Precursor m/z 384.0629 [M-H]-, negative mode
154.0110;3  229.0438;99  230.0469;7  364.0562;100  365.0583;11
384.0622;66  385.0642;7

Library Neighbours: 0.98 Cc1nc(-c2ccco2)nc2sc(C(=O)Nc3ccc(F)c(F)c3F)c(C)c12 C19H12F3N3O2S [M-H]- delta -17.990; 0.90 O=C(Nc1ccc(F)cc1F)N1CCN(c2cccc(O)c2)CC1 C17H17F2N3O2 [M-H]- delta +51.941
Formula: C19H13F2N3O2S
Fragments: 364.0562 C19H11FN3O2S-; 229.0438 C12H9N2OS-
Smiles: Cc1nc(-c2ccco2)nc2sc(C(=O)Nc3ccc(F)cc3F)c(C)c12
Instrument: Bruker timsTOF Pro 2
Collision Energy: 20 eV
Ccs: 189.6
